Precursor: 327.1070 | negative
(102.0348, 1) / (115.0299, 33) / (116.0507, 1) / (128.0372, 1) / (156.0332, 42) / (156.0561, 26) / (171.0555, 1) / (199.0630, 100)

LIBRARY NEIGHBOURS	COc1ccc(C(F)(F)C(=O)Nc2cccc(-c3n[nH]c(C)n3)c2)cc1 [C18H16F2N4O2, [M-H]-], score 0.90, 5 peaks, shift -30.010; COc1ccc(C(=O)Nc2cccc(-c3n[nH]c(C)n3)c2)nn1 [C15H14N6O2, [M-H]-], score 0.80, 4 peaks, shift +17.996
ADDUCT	[M-H]-
CANDIDATE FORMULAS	C9H21N4O7P (-1.6 ppm), C17H14F2N4O (+2.2 ppm), C10H22FN4O3PS (+2.6 ppm), C12H20F3N2O3P (-6.4 ppm); 60 CHNOPSFCl formulas within 10 ppm
FORMULA	C17H14F2N4O
GROUPS	amide, benzene ring
NAME	2,2-difluoro-N-[3-(5-methyl-1H-1,2,4-triazol-3-yl)phenyl]-2-phenylacetamide
SMILES	Cc1nc(-c2cccc(NC(=O)C(F)(F)c3ccccc3)c2)n[nH]1
INSTRUMENT	Bruker timsTOF Pro 2
COLLISION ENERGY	60 eV
CCS	179.8
